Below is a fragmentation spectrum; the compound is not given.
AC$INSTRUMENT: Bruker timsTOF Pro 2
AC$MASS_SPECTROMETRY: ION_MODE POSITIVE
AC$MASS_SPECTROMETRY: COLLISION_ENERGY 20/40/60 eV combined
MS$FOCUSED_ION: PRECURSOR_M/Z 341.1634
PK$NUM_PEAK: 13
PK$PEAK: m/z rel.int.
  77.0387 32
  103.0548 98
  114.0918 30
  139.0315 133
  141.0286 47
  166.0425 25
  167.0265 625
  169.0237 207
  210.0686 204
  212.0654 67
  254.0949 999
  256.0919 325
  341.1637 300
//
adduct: [M+H]+
formula: C17H25ClN2O3
smiles: Cc1cc(Cl)c(C(=O)N(CCO)CCN2CCOCC2)cc1C
name: 2-chloro-N-(2-hydroxyethyl)-4,5-dimethyl-N-[2-(morpholin-4-yl)ethyl]benzamide
